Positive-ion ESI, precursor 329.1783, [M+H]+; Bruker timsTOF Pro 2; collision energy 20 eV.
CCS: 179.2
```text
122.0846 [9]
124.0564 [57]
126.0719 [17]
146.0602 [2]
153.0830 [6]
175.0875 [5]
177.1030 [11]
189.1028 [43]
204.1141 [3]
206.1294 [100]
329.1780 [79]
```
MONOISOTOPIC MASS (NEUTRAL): 328.1699. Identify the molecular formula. C18H21FN4O. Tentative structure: CC(NCC1CC(=O)N(C)C1c1ccncc1)c1cncc(F)c1.
